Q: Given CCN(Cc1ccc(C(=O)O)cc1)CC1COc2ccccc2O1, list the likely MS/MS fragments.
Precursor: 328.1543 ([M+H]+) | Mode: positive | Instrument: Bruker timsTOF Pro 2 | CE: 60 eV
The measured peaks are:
strong (>30%): 107.0494
medium (5-30%): 77.0385 135.0446
weak (<5%): 79.0543 91.0546
CCS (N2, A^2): 171.1
